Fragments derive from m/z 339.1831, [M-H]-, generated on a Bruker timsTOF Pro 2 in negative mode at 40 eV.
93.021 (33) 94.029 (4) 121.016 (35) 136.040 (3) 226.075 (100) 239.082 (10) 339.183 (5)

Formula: C19H24N4O2
Groups: amide, tertiary amine, benzene ring, pyridine, piperazine
Name: 2-hydroxy-N-[2-(4-methylpiperazin-1-yl)-1-phenylethyl]pyridine-3-carboxamide
Smiles: CN1CCN(CC(NC(=O)c2cccnc2O)c2ccccc2)CC1
